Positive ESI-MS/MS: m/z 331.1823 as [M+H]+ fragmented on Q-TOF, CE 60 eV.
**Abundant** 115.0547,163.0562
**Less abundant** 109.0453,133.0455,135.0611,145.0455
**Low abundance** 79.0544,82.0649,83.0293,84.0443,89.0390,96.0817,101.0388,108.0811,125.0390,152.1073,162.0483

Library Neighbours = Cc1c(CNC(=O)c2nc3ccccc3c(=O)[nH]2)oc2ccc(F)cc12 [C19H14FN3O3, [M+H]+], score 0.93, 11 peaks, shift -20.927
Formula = C19H23FN2O2
Fragments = 163.0562 C10H8FO+, 162.0483 C10H7FO+, 145.0455 C10H6F+, 135.0611 C9H8F+, 133.0455 C9H6F+, 125.0390 C10H5+, 115.0547 C9H7+, 109.0453 C7H6F+
Name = (1R,2S)-N-[(5-fluoro-3-methyl-1-benzofuran-2-yl)methyl]-2-(piperidin-4-yl)cyclopropane-1-carboxamide
Smiles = C1C(C(=O)NCc2oc3ccc(F)cc3c2C)C1C1CCNCC1
